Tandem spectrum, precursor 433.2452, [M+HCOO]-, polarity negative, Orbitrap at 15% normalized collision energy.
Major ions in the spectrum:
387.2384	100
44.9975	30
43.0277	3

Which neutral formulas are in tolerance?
C16H33ClN8O (+1.1 ppm), C21H32N4O3 (-1.1 ppm), C13H34ClFN8O2 (-1.9 ppm); 17 CHNOPSFCl formulas within 5 ppm
Which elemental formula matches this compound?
C21H32N4O3
Annotate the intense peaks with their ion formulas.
387.2384 C21H31N4O3-
What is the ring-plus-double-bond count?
8
SMILES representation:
c1(C(=O)NCCCN2CCOCC2)ccc(NC(C)=O)cc1N1CCCCC1
Can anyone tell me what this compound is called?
4-ACETAMIDO-N-[3-(MORPHOLIN-4-YL)PROPYL]-2-(PIPERIDIN-1-YL)BENZAMIDE
